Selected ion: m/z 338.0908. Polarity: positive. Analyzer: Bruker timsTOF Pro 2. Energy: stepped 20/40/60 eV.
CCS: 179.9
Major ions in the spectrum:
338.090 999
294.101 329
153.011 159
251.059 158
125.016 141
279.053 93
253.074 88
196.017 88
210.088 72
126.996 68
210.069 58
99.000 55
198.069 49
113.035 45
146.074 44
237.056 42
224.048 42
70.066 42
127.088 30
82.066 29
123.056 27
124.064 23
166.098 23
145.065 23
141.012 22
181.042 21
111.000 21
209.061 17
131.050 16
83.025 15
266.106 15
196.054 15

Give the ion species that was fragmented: [M+H]+
What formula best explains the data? C15H16ClN3O4
2D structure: Cc1nn(CC(=O)N2CCC(Oc3ccc(Cl)cc3)C2)c(=O)o1
